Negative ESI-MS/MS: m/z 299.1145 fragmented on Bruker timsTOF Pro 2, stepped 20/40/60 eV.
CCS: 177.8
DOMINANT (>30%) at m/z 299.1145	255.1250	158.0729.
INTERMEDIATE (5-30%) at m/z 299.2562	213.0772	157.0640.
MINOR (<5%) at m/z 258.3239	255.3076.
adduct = [M-H]-
neutral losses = CO2 (carbon dioxide) to 255.1250
formula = C15H16N4O3
groups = carboxylic acid; amide; benzene ring; pyrrolidine
smiles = Cc1nnc(-c2ccc(C(=O)N3CCC(C(=O)O)C3)cc2)[nH]1
name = 1-[4-(5-methyl-4H-1,2,4-triazol-3-yl)benzoyl]pyrrolidine-3-carboxylic acid
